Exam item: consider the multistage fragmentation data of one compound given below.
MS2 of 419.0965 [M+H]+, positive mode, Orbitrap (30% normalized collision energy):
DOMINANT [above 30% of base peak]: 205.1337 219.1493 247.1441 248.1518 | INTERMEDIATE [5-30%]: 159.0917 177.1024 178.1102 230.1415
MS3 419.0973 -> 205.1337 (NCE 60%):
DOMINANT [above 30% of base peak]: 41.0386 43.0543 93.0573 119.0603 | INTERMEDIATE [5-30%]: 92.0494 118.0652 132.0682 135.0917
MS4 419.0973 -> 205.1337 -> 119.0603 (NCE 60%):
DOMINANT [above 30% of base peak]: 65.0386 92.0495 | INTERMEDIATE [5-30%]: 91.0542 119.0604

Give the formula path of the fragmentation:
C20H24BrN2O3+ -(C8H7BrO2)-> C12H17N2O+ -(C5H10O)-> C7H7N2+
- What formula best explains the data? C20H23BrN2O3
- Structure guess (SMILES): CC(C)(Oc1ccc(Br)cc1)C(=O)Nc1ccccc1N1CCOCC1
